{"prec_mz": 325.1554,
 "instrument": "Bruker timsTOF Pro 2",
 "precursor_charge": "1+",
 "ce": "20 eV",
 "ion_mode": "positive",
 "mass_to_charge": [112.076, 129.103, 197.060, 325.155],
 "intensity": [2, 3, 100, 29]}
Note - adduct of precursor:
[M+H]+
What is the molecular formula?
C19H20N2O3
Molecular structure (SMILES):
NC(=O)CC1CCN(C(=O)c2ccccc2Oc2ccccc2)C1
Exam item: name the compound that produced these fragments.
2-[1-(2-phenoxybenzoyl)pyrrolidin-3-yl]acetamide
